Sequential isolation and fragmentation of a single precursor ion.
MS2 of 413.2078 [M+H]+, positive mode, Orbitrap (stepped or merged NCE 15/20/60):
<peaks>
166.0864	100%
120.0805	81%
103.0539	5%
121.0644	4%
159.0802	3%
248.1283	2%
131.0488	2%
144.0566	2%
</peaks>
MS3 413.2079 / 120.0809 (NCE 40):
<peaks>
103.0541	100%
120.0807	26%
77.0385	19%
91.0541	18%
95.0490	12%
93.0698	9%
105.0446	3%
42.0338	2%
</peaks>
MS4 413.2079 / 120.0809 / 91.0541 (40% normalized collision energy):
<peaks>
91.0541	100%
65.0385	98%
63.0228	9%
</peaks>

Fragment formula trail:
C23H29N2O5+, minus C15H19NO5 gives C8H10N+, minus CH3N gives C7H7+
Formula	C23H28N2O5
Smiles	COc1ccc(C2(CNC(=O)NC(Cc3ccccc3)C(=O)O)CCOCC2)cc1
